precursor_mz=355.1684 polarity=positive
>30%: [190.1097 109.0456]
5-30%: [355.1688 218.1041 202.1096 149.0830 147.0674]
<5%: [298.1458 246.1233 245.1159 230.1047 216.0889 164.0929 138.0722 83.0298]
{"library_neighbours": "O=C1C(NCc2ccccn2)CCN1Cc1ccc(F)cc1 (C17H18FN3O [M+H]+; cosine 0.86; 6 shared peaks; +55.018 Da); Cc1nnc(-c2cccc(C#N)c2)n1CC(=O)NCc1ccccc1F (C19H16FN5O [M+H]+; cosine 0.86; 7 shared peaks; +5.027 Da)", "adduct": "[M+H]+", "formula": "C18H19FN6O", "diagnostic_ions": "109.0456 = fluorobenzyl", "name": "3-({1,6-dimethyl-1H-pyrazolo[3,4-d]pyrimidin-4-yl}amino)-1-[(4-fluorophenyl)methyl]pyrrolidin-2-one", "smiles": "Cc1nc(NC2CCN(Cc3ccc(F)cc3)C2=O)c2cnn(C)c2n1", "instrument": "Bruker timsTOF Pro 2", "collision_energy": "40 eV", "ccs": "187.6"}
